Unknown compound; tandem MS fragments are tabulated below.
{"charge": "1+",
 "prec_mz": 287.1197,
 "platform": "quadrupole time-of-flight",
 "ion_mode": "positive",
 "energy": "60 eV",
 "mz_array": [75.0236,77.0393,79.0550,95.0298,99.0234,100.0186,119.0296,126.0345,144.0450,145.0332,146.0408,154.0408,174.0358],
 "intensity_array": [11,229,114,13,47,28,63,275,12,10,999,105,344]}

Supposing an [M+H]+ ion, M works out to 287.1197 - 1.0073 = 286.1124 Da.
31 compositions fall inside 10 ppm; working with C16H15FN2O2 (+2.3 ppm; RDBE 10).
Main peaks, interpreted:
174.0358 C10H5FNO+, loss of C6H11NO
146.0408 C9H5FN+, loss of C7H11NO2
Each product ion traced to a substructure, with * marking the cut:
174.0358 *C(=O)c1cc(F)cc2cccnc12
146.0408 *c1cc(F)cc2cccnc12
Result: 6-fluoro-N-[(1S,4R)-4-(hydroxymethyl)cyclopent-2-en-1-yl]quinoline-8-carboxamide | C16H15FN2O2 | O=C(NC1C=CC(CO)C1)c1cc(F)cc2cccnc12
Heads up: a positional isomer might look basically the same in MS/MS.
